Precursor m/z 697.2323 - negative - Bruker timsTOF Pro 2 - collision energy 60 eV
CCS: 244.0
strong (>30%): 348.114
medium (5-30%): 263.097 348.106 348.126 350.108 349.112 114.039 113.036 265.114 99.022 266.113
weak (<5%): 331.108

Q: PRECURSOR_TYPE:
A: [2M-H]-
Q: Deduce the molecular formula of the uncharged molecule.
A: C17H20ClN3O3
Q: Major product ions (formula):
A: 113.036 C4H5N2O2-, 99.022 C3H3N2O2-
Q: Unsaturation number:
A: 9
Q: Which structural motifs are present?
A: amide; imide; urea; benzene ring; aryl chloride
Q: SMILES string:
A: O=C(CN1C(=O)CNC1=O)NC1(c2ccc(Cl)cc2)CCCCC1
Q: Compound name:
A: N-[1-(4-chlorophenyl)cyclohexyl]-2-(2,5-dioxoimidazolidin-1-yl)acetamide
